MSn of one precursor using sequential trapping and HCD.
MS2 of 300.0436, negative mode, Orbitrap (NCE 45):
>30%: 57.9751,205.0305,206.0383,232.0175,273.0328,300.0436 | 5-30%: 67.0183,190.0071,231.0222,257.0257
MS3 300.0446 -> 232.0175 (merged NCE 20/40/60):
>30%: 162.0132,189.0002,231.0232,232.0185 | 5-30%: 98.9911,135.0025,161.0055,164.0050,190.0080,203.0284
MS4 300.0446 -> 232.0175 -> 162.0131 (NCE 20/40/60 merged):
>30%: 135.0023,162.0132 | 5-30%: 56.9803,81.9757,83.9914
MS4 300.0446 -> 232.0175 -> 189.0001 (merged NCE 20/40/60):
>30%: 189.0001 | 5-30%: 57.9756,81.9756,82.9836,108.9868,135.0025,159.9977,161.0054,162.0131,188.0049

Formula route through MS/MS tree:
C14H10N3O3S- -(C4H4O)-> C10H6N3O2S- -(C3H2O2)-> C7H4N3S-
C14H10N3O3S- -(C4H4O)-> C10H6N3O2S- -(C2H3O)-> C8H3N3OS-
- State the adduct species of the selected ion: [M-H]-
- Write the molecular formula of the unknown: C14H11N3O3S
- Give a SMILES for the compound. CC(=O)Nc1ccc2nc(NC(=O)c3ccco3)sc2c1
